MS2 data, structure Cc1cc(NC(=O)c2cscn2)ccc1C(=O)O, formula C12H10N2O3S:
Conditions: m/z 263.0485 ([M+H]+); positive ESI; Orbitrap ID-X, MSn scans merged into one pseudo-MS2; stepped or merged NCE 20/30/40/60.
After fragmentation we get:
56.9793 31
77.0385 22 C6H5+
79.0541 29 C6H7+
95.0490 20 C6H7O+
106.0650 49 C7H8N+
111.9851 77 C4H2NOS+
129.9955 59
134.0598 100 C8H8NO+
